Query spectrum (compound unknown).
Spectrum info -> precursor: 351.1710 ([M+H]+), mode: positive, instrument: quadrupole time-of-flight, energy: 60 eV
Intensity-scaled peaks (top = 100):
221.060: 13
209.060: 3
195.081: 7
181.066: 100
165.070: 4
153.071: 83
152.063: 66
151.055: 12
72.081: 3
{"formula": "C21H22N2O3", "smiles": "CCN1CCCN(C(=O)Cc2cc3c(ccc4ccccc43)o2)CC1=O"}
